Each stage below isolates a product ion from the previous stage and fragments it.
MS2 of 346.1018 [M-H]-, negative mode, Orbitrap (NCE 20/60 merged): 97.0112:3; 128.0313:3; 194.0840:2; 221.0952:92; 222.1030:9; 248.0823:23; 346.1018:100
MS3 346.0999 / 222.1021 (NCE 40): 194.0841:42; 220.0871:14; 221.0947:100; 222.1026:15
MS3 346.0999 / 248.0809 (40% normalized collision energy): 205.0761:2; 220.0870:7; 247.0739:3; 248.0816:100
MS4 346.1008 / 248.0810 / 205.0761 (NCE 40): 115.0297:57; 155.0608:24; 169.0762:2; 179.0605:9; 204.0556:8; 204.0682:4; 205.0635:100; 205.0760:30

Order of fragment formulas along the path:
C20H16N3OS-, minus C6H4OS gives C14H12N3-
C20H16N3OS-, minus C5H6S gives C15H10N3O-, minus CHNO gives C14H9N2-
{"formula": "C20H17N3OS", "smiles": "Cc1ccc2nc(-c3ccc(NC(=O)Cc4cccs4)cc3)[nH]c2c1", "name": "N-[4-(5-methyl-1H-benzimidazol-2-yl)phenyl]-2-(2-thienyl)acetamide"}
